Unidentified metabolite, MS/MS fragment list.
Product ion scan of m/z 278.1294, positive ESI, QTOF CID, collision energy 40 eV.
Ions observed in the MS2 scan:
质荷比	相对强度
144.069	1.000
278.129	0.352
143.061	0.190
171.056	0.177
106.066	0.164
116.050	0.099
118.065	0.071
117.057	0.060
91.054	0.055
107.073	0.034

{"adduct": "[M+H]+", "fragments": "171.056 C10H7N2O+; 144.069 C9H8N2+; 143.061 C9H7N2+; 116.050 C8H6N+; 106.066 C7H8N+", "formula": "C17H15N3O", "smiles": "Cc1ccc(NC(=O)c2ccc(-n3ccnc3)cc2)cc1", "name": "4-(1H-imidazol-1-yl)-N-(4-methylphenyl)benzamide"}
